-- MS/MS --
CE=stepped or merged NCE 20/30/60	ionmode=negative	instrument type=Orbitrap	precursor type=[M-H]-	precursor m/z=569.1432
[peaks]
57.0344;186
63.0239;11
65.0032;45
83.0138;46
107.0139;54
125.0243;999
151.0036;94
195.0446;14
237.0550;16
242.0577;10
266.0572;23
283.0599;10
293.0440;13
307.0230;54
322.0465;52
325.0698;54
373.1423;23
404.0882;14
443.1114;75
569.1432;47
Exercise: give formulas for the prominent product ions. 443.1114 C26H19O7-; 325.0698 C18H13O6-; 322.0465 C18H10O6-; 307.0230 C17H7O6-; 151.0036 C7H3O4-; 125.0243 C6H5O3-; 107.0139 C6H3O2-; 57.0344 C3H5O-
Formula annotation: C32H26O10
How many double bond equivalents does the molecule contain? 20
Assigned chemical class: Phenylpropanoids and polyketides > Flavonoids > Biflavonoids and polyflavonoids
Classification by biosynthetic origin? Shikimates and Phenylpropanoids; Flavonoids; Flavanones
Connectivity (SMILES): COc1ccc(C2Oc3cc(O)cc(O)c3C(=O)C2C2C(=O)c3c(O)cc(O)cc3OC2c2ccc(OC)cc2)cc1
Substance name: (-)-CHAMAEJASMENIN B
Reported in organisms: Stellera chamaejasme, Wikstroemia sikokiana, among others
